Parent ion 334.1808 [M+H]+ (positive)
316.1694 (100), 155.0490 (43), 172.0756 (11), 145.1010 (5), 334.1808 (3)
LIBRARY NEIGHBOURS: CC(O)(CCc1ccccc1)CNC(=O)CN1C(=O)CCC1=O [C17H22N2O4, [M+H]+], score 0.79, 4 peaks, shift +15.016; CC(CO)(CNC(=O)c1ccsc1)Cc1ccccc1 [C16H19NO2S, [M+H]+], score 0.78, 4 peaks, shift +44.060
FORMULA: C22H23NO2
FRAGMENTS: 316.1694 C22H22NO+, 172.0756 C11H10NO+, 155.0490 C11H7O+, 145.1010 C11H13+
SMILES: CC(O)(CCc1ccccc1)CNC(=O)c1cccc2ccccc12
INSTRUMENT: Orbitrap ID-X
COLLISION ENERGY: NCE 15
